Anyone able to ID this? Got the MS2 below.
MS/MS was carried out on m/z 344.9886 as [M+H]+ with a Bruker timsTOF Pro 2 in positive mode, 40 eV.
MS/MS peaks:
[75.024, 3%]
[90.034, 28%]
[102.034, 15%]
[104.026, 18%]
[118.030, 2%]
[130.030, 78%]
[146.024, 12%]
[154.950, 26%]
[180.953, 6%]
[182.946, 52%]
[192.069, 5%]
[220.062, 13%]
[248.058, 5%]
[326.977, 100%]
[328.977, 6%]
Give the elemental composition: C15H9BrN2O3. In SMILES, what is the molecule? O=C(O)c1ccccc1-c1nnc(-c2ccc(Br)cc2)o1.
